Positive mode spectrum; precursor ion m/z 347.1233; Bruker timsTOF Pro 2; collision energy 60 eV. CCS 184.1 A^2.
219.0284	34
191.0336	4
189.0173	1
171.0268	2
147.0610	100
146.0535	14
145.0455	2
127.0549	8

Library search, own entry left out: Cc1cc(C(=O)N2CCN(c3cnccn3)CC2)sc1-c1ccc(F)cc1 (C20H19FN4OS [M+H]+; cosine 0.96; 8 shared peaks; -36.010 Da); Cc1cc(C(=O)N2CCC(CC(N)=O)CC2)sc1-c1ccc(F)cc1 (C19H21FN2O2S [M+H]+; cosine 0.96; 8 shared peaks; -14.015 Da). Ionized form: [M+H]+. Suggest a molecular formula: C18H19FN2O2S. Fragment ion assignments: 219.0284 C12H8FOS+, 191.0336 C11H8FS+. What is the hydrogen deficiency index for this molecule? 10. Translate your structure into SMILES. C1CCC(C(N)=O)CN1C(=O)c1cc(C)c(-c2ccc(F)cc2)s1.
